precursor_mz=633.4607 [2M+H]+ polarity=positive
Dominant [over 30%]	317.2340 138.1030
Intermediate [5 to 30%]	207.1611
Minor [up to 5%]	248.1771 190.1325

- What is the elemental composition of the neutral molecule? C18H28N4O
- Structure, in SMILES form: CC1(C)CC(C(=O)N2CCCC2c2nnc3n2CCCCC3)C1
- Instrument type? Bruker timsTOF Pro 2
- Which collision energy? 60 eV
- Collision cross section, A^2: 256.9
